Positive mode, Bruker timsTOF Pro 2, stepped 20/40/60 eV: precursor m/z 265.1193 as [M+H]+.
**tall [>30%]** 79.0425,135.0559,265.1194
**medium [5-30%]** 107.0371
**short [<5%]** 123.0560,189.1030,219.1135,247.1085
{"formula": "C13H16N2O4", "name": "4-{[(pyridin-4-yl)formamido]methyl}oxane-4-carboxylic acid", "smiles": "O=C(NCC1(C(=O)O)CCOCC1)c1ccncc1"}
